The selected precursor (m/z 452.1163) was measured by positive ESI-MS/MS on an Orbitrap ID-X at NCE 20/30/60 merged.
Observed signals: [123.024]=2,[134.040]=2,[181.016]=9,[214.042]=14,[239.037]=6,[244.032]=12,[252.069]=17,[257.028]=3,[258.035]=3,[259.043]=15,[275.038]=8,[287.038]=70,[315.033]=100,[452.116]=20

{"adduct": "[M+H]+", "formula": "C24H19ClFN3O3", "rdbe": "16", "groups": "amide; benzene ring; pyrimidine; aryl fluoride; aryl chloride", "smiles": "CCOc1ccccc1NC(=O)Cn1c(=O)nc(-c2ccccc2F)c2cc(Cl)ccc21"}
